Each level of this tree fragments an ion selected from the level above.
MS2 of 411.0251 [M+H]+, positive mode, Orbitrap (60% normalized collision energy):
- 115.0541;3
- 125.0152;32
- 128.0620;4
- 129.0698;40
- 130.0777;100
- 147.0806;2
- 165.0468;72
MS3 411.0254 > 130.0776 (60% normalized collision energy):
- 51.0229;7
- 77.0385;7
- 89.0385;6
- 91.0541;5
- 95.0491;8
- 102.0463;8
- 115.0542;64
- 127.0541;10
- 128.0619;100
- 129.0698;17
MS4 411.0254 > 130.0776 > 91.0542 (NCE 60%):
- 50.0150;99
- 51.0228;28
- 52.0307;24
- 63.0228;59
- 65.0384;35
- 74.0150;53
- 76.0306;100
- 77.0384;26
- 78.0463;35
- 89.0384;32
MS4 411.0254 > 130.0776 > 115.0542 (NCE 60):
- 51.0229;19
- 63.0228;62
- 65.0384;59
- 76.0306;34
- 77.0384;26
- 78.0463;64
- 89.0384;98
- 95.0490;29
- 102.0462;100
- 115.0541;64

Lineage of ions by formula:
C19H18Cl3N2S+ -(C9H8Cl3N2S)-> C10H10+ -(C3H3)-> C7H7+
C19H18Cl3N2S+ -(C9H8Cl3N2S)-> C10H10+ -(CH3)-> C9H7+
Composition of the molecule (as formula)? C19H17Cl3N2S. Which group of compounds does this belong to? Phenylbutylamines. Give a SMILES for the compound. C(CCc1ccc(Cl)cc1)(Cn1ccnc1)Sc1c(Cl)cccc1Cl. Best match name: Butoconazole.
